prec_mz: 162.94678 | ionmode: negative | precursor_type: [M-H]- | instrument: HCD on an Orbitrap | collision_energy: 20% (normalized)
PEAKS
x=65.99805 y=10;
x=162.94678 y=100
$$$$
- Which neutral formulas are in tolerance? C3H2ClN2O2P (-1.1 ppm), C4H2Cl2N2O (-2.2 ppm)
- Molecular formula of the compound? C4H2Cl2N2O
- What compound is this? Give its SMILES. O=c1cc(Cl)[nH]nc1Cl
- Best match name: 3,6-Dichloropyridazin-4-ol
